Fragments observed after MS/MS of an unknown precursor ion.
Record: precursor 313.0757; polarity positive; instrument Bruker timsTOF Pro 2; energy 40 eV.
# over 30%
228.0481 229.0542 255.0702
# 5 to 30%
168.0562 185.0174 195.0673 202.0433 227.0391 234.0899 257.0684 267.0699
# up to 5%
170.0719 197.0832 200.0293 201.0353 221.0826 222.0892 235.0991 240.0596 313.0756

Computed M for [M+H]+: 313.0757 - 1.0073 = 312.0684
Even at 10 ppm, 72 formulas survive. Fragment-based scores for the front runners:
C8H17F4N2O2PS -0.1 ppm, 94%
C15H12N4O2S +1.0 ppm, 98%
C14H14ClFN2O3 +2.3 ppm, 95%
C13H17N2O3PS -4.3 ppm, 95%
C12H10F2N4O4 +4.5 ppm, 92%
Formula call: C15H12N4O2S | +1.0 ppm | RDBE 12
MS2 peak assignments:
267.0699 C14H11N4S+, loss of formic acid (or H2O + CO) (CH2O2)
255.0702 C13H11N4S+, loss of C2H2O2
240.0596 C13H10N3S+, loss of C2H3NO2
229.0542 C11H9N4S+, loss of C4H4O2
227.0391 C11H7N4S+, loss of C4H6O2
197.0832 C11H9N4+, loss of C4H4O2S
195.0673 C11H7N4+, loss of C4H6O2S
Substructure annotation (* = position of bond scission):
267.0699 *CCC(*)Sc1ncnc2c1cnn2-c1ccccc1
255.0702 *CC(*)Sc1ncnc2c1cnn2-c1ccccc1
229.0542 *Sc1ncnc2c1cnn2-c1ccccc1
227.0391 *Sc1ncnc2c1cnn2-c1ccccc1
Structure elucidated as O=C1OCCC1Sc1ncnc2c1cnn2-c1ccccc1; its formula is C15H12N4O2S.
